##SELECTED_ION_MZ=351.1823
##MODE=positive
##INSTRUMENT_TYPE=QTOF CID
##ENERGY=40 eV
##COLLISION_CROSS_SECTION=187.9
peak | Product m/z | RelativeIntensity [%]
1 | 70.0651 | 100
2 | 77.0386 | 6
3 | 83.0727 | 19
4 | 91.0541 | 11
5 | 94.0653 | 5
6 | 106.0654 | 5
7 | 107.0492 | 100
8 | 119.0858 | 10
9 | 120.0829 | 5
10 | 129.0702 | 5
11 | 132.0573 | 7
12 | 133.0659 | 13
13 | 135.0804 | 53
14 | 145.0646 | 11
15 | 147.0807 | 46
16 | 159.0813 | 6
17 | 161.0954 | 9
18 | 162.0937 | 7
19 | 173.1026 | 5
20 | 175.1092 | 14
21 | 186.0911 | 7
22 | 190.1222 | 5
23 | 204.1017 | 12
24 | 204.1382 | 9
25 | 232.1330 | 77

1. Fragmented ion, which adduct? [M+H]+
2. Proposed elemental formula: C20H22N4O2
3. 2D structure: CCOc1ccc(C2CCCN2C(=O)Cn2nnc3ccccc32)cc1
